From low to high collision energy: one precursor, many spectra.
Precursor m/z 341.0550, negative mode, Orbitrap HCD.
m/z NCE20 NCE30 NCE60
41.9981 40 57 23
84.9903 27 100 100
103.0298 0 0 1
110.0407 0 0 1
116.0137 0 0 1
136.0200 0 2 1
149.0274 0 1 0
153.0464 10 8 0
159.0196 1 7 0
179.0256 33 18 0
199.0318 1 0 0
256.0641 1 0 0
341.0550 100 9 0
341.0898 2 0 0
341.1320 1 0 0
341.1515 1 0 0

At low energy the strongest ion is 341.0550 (C15H9F4N2O3-), but at high energy 84.9903 (CF3O-) outgrows it.
Which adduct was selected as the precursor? [M-H]-. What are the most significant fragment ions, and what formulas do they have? 84.9903 CF3O-, 41.9981 CNO-. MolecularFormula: C15H10F4N2O3. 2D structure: c1(NC(=O)c2ccccc2OC(F)(F)F)ccc(F)c(C(N)=O)c1.
